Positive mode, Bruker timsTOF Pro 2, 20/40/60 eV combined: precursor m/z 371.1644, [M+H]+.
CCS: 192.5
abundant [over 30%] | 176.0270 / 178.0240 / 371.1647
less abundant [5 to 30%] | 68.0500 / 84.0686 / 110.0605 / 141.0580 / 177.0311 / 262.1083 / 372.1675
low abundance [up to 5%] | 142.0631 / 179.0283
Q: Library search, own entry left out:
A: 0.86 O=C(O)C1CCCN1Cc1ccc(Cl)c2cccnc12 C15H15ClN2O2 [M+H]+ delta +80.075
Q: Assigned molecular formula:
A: C20H23ClN4O
Q: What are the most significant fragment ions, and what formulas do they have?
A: 262.1083 C14H17ClN3+, 176.0270 C10H7ClN+, 141.0580 C10H7N+, 110.0605 C6H8NO+, 68.0500 C4H6N+
Q: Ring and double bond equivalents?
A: 11
Q: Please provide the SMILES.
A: Cc1noc(C)c1CN1CCN(Cc2ccc(Cl)c3cccnc23)CC1
